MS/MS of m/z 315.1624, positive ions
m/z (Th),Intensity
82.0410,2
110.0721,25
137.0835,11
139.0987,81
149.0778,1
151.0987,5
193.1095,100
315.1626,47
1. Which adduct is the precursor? [M+H]+
2. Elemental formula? C17H19FN4O
3. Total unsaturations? 10
4. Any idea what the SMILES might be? O=C(C1CCC1c1ccc(F)cc1)N1CCC(c2nnc[nH]2)C1
5. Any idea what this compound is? 3-{1-[2-(4-fluorophenyl)cyclobutanecarbonyl]pyrrolidin-3-yl}-4H-1,2,4-triazole
6. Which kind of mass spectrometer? Bruker timsTOF Pro 2
7. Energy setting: 20/40/60 eV combined
8. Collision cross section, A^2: 173.7
